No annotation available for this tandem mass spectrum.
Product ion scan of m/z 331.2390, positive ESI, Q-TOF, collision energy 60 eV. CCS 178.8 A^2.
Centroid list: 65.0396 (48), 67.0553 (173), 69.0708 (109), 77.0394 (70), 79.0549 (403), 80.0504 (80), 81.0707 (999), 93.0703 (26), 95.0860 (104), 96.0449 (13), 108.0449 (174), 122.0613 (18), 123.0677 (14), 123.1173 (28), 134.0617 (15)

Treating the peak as [M+H]+ leaves a neutral of 331.2390 - 1.0073 = 330.2317 Da.
Mass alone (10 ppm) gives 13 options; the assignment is C20H30N2O2, error +3.0 ppm, RDBE 7.
Main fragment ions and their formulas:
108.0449 C6H6NO+, loss of C14H25NO
81.0707 C6H9+, loss of C14H22N2O2
79.0549 C6H7+, loss of C14H24N2O2
69.0708 C5H9+, loss of C15H22N2O2
67.0553 C5H7+, loss of C15H24N2O2
Proposed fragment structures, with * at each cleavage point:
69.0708 *C1CCCC1*
67.0553 *C1CCCC1*
Spectrum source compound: CC1(C)C2CCCC2C1NCc1ccncc1OCC1CCOC1, C20H30N2O2.
